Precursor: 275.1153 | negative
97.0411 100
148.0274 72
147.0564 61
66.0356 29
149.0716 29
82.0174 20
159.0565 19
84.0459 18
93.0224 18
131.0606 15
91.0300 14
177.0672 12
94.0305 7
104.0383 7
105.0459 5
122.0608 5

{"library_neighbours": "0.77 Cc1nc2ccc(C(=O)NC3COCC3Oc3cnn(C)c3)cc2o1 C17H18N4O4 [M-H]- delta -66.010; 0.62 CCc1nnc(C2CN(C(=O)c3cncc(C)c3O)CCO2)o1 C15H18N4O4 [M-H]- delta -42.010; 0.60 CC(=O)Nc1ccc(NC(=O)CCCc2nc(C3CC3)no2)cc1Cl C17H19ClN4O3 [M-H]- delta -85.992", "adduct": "[M-H]-", "formula": "C13H16N4O3", "precursor_ion": "C13H15N4O3-", "fragments": "149.0716 C8H9N2O-; 148.0274 C7H4N2O2-; 147.0564 C8H7N2O-; 97.0411 C4H5N2O-; 66.0356 C4H4N-", "smiles": "Cn1cc(OC2COCC2NC(=O)c2ccc[nH]2)cn1", "instrument": "Bruker timsTOF Pro 2", "collision_energy": "40 eV", "ccs": "160.1"}
